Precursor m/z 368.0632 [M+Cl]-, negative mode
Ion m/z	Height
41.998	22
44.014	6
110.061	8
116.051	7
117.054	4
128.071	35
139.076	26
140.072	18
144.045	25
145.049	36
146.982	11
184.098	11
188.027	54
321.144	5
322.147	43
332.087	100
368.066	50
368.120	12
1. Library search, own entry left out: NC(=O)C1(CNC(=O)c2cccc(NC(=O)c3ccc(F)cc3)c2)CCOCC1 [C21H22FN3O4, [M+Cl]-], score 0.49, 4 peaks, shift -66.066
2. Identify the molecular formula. C15H18ClF2NO3
3. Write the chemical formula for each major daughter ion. 332.087 C15H17ClF2NO3-, 139.076 C8H11O2-, 128.071 C6H10NO2-
4. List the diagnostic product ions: 41.998 = cyanate
5. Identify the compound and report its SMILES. O=C(NC(CCO)C1CCOCC1)c1cc(F)c(F)cc1Cl
6. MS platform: Orbitrap ID-X, MSn scans merged into one pseudo-MS2
7. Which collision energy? stepped or merged NCE 15/20/40/60
